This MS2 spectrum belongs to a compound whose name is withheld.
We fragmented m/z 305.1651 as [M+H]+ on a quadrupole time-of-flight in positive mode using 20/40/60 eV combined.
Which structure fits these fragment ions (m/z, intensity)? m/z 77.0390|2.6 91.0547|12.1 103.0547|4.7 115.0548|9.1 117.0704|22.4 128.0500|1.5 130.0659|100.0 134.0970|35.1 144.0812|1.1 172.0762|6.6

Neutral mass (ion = [M+H]+): 305.1651 - 1.0073 = 304.1578 Da.
Candidates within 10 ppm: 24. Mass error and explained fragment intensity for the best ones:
C20H20N2O +0.9 ppm, 100%
C17H21FN2O2 -2.9 ppm, 100%
C13H17FN8 +5.9 ppm, 97%
Coverage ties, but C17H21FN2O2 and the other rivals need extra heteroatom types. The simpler C20H20N2O is right (+0.9 ppm; RDBE 12).
The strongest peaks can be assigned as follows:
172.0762 C11H10NO+, loss of C9H11N
134.0970 C9H12N+, loss of C11H9NO
130.0659 C9H8N+, loss of C11H13NO; indolylmethyl (quinolinium)
117.0704 C9H9+, loss of C11H12N2O
115.0548 C9H7+, loss of C11H14N2O
103.0547 C8H7+, loss of C12H14N2O
91.0547 C7H7+, loss of C13H14N2O; benzyl/tropylium
Cleavage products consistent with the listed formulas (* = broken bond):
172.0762 *C(=O)CCc1c[nH]c2ccccc12
134.0970 *NC1CC1c1ccccc1
130.0659 *Cc1c[nH]c2ccccc12
117.0704 *C1CC1c1ccccc1
Solution: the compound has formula C20H20N2O and SMILES O=C(CCc1c[nH]c2ccccc12)NC1CC1c1ccccc1.
